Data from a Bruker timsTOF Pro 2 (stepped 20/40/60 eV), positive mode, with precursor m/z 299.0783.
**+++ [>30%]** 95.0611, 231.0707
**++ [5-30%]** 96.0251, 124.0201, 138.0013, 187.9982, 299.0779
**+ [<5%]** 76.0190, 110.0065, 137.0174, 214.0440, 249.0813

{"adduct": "[M+H]+", "candidate_formulas": "C9H13F3N4O2S (-0.4 ppm), C13H18Cl2F2O (+2.5 ppm), C12H18ClF2O2P (+3.1 ppm), C12H12F2N4OS (+3.5 ppm); 50 CHNOPSFCl formulas within 10 ppm", "formula": "C12H12F2N4OS", "smiles": "O=C(NCCc1ncc[nH]1)c1cccnc1SC(F)F", "name": "2-[(difluoromethyl)sulfanyl]-N-[2-(1H-imidazol-2-yl)ethyl]pyridine-3-carboxamide"}
